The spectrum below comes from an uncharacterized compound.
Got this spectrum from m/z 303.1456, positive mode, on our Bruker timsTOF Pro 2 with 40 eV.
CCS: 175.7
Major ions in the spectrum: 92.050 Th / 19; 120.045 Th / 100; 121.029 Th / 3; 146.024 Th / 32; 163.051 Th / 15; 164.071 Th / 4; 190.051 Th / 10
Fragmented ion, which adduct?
[M+H]+
What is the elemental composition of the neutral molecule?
C15H18N4O3
Please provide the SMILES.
Cc1cc(C)n(CCOC(=O)c2ccc(NC(N)=O)cc2)n1
